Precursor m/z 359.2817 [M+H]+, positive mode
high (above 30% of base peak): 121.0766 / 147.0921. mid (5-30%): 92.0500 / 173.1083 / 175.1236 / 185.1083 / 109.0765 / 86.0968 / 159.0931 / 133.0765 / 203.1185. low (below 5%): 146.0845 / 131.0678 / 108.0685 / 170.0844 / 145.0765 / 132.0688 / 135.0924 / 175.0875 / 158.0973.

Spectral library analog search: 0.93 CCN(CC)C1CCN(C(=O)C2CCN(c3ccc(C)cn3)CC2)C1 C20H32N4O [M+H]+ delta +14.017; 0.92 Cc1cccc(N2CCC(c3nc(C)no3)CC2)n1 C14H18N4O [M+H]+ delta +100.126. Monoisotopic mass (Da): 358.2733. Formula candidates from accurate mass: C18H35FN4O2 (+0.1 ppm), C21H34N4O (+3.2 ppm), C21H42S2 (+4.6 ppm), C16H34F4N4 (+6.9 ppm); 10 CHNOPSFCl formulas within 10 ppm. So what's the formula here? C21H34N4O. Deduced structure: CCN(CC)CC1CCN(C(=O)C2CCN(c3ccc(C)cn3)CC2)C1. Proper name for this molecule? diethyl({1-[1-(5-methylpyridin-2-yl)piperidine-4-carbonyl]pyrrolidin-3-yl}methyl)amine. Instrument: Bruker timsTOF Pro 2. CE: 60 eV. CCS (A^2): 195.1.
